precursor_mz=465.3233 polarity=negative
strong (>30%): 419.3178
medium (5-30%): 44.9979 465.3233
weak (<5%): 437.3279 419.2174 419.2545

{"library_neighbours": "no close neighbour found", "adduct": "[M+HCOO]-", "formula": "C26H44O4", "neutral_losses": "CH2O2 (formic acid from the adduct) to 419.3178", "smiles": "CCC1C(O)C2C3CCC(C(C)CCC(=O)O)C3(C)CCC2C2(C)CCC(O)CC12", "name": "Obeticholic acid", "instrument": "Orbitrap ID-X", "collision_energy": "15% (normalized)"}
